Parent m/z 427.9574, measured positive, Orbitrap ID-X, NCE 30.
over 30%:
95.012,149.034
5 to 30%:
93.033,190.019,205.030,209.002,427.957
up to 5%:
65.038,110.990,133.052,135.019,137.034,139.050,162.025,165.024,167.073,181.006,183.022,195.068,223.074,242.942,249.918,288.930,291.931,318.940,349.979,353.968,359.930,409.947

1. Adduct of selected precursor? [M+H]+
2. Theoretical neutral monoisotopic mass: 426.9488
3. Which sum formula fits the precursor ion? C14H11IN3O3S+
4. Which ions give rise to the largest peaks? 209.002 C8H5N2O3S+; 205.030 C9H7N3OS+; 133.052 C8H7NO+
5. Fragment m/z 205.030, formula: C9H7N3OS+
6. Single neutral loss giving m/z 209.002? C6H6IN
7. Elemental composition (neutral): C14H10IN3O3S
8. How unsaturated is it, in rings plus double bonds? 11
9. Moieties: amide; thioether; benzene ring; furan
10. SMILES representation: O=C(CSc1nnc(-c2ccco2)o1)Nc1ccc(I)cc1
